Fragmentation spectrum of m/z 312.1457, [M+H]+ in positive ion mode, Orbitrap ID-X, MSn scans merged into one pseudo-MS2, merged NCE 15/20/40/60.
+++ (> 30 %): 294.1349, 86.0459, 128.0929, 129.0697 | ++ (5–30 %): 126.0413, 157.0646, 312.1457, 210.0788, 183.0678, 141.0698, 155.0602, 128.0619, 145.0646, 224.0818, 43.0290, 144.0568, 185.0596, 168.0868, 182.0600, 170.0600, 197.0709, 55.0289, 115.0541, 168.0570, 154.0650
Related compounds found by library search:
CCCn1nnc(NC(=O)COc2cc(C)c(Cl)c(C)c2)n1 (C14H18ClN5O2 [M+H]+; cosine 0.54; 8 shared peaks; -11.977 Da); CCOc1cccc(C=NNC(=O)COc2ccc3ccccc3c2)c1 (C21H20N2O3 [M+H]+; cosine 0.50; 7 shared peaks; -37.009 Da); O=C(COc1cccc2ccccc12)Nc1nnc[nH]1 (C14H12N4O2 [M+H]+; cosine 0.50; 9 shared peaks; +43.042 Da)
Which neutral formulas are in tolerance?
C8H19ClFN9O (-0.3 ppm), C16H17N5O2 (+0.6 ppm), C13H26FNO2S2 (-1.5 ppm), C11H20F3N5S (-2.3 ppm), C15H21NO6 (+4.9 ppm); 14 CHNOPSFCl formulas within 5 ppm
Formula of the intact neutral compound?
C16H17N5O2
The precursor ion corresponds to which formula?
C16H18N5O2+
What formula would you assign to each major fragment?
294.1349 C16H16N5O+; 129.0697 C10H9+; 128.0929 C4H10N5+; 126.0413 C3H4N5O+; 86.0459 CH4N5+
Structural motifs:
amide, benzene ring
Deduced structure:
CCCn1nnc(NC(=O)COc2ccc3ccccc3c2)n1
Which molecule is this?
2-(2-naphthyloxy)-N-(2-propyl-2H-tetraazol-5-yl)acetamide
